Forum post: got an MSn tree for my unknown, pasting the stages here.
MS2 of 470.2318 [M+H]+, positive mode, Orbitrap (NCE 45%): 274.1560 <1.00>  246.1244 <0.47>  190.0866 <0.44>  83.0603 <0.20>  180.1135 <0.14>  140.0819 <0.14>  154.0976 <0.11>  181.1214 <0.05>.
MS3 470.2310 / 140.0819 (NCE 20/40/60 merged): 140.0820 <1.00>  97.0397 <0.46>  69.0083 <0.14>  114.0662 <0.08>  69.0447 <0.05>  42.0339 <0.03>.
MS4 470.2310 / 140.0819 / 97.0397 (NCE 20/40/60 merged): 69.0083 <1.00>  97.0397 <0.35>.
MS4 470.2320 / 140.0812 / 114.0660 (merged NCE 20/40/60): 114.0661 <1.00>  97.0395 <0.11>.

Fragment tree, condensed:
C25H33ClN5O2+, minus C19H23ClN2O gives C6H10N3O+, minus C2H5N gives C4H5N2O+
C25H33ClN5O2+, minus C19H23ClN2O gives C6H10N3O+, minus C2H2 gives C4H8N3O+
- Give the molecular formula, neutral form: C25H32ClN5O2
- Chemical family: Piperazines
- SMILES: c1cccc(OCCn2c(CC)nn(CCCN3CCN(c4cccc(Cl)c4)CC3)c2=O)c1
- Name: nefazodone
